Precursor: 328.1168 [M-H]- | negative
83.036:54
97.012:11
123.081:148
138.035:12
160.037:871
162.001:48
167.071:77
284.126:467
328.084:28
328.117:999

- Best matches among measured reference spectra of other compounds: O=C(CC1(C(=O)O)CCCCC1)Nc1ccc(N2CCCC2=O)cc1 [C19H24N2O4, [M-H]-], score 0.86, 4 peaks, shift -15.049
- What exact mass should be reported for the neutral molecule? 329.1239
- Candidate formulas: C16H18F3NO3 (+0.6 ppm), C9H18F3N7OS (-1.5 ppm), C12H28NO3PS2 (-2.3 ppm), C19H17F2NO2 (+4.1 ppm), C10H23N3O7S (-4.8 ppm); 27 CHNOPSFCl formulas within 5 ppm
- what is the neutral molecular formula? C16H18F3NO3
- Give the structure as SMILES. O=C(O)CC1(CC(=O)Nc2ccc(C(F)(F)F)cc2)CCCC1
- Instrument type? Orbitrap ID-X
- Collision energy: NCE 20/45/60 merged
